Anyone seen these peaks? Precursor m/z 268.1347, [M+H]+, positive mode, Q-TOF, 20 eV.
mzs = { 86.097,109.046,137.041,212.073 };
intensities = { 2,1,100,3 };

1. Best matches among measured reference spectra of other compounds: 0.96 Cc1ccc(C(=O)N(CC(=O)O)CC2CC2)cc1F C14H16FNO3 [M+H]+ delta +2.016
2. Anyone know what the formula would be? C14H18FNO3
3. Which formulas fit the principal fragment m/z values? 137.041 C8H6FO+
4. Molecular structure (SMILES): CCC(C)N(CC(=O)O)C(=O)c1ccc(C)cc1F
